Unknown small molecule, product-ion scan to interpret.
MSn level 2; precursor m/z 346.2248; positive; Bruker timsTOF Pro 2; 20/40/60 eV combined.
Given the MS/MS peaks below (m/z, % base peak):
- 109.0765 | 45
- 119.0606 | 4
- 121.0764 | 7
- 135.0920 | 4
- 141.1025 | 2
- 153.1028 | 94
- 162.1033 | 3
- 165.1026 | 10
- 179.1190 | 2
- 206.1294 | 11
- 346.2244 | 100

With [M+H]+ as the ion type, we get M = 346.2248 - 1.0073 = 345.2175.
Even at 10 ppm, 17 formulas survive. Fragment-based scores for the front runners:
C15H28FN5O3 -0.3 ppm, 90%
C16H32N3O3P -1.8 ppm, 90%
C18H27N5O2 +3.0 ppm, 100%
C18H27N5O2 accounts for the largest share of fragment intensity and is selected (+3.0 ppm, RDBE 8).
Working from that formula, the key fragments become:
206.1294 C11H16N3O+, loss of C7H12N2O
165.1026 C9H13N2O+, loss of C9H15N3O
153.1028 C8H13N2O+, loss of C10H15N3O
135.0920 C8H11N2+, loss of C10H17N3O2
121.0764 C7H9N2+, loss of C11H19N3O2
119.0606 C7H7N2+, loss of C11H21N3O2
109.0765 C6H9N2+, loss of C12H19N3O2
Substructure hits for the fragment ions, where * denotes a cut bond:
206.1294 *CNCc1ccnc(N2CCOCC2)c1
165.1026 *c1ccnc(N2CCOCC2)c1
153.1028 *Cc1c(C)nn(CCO)c1C
135.0920 *CCn1nc(C)c(C*)c1C
Identified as Cc1c(CNCc2ccnc(N3CCOCC3)c2)c(C)nn1CCO (molecular formula C18H27N5O2).
